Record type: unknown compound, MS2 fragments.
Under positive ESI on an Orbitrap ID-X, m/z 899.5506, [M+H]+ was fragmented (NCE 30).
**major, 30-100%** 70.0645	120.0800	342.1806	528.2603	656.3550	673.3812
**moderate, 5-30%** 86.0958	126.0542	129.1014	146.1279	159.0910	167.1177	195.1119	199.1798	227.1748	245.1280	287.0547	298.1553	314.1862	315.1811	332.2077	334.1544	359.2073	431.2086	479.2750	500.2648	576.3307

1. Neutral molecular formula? C48H70N10O7
2. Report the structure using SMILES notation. CCC(C)C(NC(=O)C(N)CC(C)C)C(=O)N1CCCC1C(=O)N1CCCC1C(=O)NC(Cc1ccccc1)C(=O)NC(Cc1c[nH]c2ccccc12)C(=O)NC(CCCCN)C(N)=O
